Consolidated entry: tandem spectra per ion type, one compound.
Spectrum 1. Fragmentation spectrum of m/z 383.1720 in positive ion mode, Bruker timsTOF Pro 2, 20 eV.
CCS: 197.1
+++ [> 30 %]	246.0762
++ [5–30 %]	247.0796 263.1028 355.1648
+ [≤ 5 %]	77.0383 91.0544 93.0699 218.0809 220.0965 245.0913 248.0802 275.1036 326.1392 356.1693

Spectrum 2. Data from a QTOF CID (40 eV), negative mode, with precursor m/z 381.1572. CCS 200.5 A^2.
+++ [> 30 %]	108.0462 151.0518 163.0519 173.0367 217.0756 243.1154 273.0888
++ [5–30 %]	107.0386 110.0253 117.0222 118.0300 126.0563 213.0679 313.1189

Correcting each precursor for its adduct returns 382.1647 from 383.1720 as [M+H]+; 382.1645 from 381.1572 as [M-H]-.
1. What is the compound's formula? C20H22N4O4
2. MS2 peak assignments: from the [M+H]+ precursor, 355.1648 C20H23N2O4+, 326.1392 C19H20NO4+, 263.1028 C13H15N2O4+, 246.0762 C13H12NO4+, 93.0699 C7H9+
3. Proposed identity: N-{2-[3-(but-3-yn-1-yl)-3H-diazirin-3-yl]ethyl}-4-(3,3-dimethyl-2,5-dioxopyrrolidin-1-yl)-2-hydroxybenzamide
4. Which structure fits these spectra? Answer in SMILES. C#CCCC1(CCNC(=O)c2ccc(N3C(=O)CC(C)(C)C3=O)cc2O)N=N1
